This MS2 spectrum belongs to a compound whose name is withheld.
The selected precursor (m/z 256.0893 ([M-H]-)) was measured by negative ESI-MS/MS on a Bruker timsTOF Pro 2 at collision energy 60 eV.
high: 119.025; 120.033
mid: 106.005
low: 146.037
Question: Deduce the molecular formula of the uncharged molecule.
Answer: C14H12FN3O
Question: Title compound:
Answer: 5-{[(4-fluorophenyl)methyl]amino}-2-(prop-1-en-2-yl)-1,3-oxazole-4-carbonitrile
Question: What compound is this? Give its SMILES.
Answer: C=C(C)c1nc(C#N)c(NCc2ccc(F)cc2)o1
